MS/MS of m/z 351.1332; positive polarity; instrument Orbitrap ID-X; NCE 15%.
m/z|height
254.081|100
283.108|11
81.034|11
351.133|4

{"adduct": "[M+H]+", "formula": "C20H18N2O4", "fragments": "283.108 C16H15N2O3+; 254.081 C15H12NO3+; 81.034 C5H5O+", "groups": "amide; benzene ring; furan", "smiles": "O=C(COc1ccccc1)Nc1cccc(C(=O)NCc2ccco2)c1"}
